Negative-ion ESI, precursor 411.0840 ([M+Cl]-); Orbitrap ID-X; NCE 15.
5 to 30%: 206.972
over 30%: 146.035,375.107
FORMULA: C18H15F3N4O2
PRECURSOR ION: C18H15ClF3N4O2-
FRAGMENTS: 375.107 C18H14F3N4O2-
SMILES: O=C(CCCn1nnc2ccccc2c1=O)Nc1ccc(C(F)(F)F)cc1
